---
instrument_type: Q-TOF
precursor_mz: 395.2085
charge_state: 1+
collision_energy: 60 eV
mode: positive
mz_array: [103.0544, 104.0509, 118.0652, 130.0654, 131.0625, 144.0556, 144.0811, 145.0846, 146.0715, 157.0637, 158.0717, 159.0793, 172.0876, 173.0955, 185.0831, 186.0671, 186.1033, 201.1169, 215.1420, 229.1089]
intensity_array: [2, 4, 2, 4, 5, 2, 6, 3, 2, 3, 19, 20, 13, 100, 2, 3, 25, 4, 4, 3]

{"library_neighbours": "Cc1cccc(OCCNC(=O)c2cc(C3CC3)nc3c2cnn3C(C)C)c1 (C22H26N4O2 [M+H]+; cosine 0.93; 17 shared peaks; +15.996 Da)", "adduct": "[M+H]+", "neutral_mass": "394.2005", "candidate_formulas": "C22H26N4O3 (+1.9 ppm), C18H34O7S (-3.3 ppm), C27H26N2O (-8.3 ppm); 72 CHNOPSFCl formulas within 10 ppm", "formula": "C22H26N4O3", "smiles": "COc1ccc(OCCNC(=O)c2cc(C3CC3)nc3c2cnn3C(C)C)cc1"}
